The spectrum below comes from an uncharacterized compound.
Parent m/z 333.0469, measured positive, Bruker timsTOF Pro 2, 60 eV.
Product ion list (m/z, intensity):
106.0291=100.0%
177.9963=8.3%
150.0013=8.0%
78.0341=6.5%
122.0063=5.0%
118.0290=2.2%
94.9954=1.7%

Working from [M+H]+: M = 333.0469 - 1.0073 = 332.0396 Da.
Taking C16H13ClN2O2S from the 109 candidates at 10 ppm (+3.0 ppm error, RDBE 11).
Fragment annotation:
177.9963 C8H4NO2S+, loss of C8H10ClN
150.0013 C7H4NOS+, loss of C9H10ClNO
122.0063 C6H4NS+, loss of C10H10ClNO2
Here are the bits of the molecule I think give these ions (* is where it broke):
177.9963 *C(=O)c1csc(-c2ccco2)n1
150.0013 *c1csc(-c2ccco2)n1
The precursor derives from N-(3-chloro-4-methylphenyl)-2-(furan-2-yl)-N-methyl-1,3-thiazole-4-carboxamide (C16H13ClN2O2S), SMILES Cc1ccc(N(C)C(=O)c2csc(-c3ccco3)n2)cc1Cl.
